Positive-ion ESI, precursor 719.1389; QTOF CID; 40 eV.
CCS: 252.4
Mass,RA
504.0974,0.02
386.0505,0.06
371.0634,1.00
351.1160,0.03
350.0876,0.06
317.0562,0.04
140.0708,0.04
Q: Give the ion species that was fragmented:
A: [2M+Na]+
Q: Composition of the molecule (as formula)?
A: C14H15F3N2O3S
Q: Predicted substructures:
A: amide; methoxy; furan; thiazole; trifluoromethyl
Q: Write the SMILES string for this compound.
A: CCC(NC(=O)c1ccc(COC)o1)c1nc(C(F)(F)F)cs1
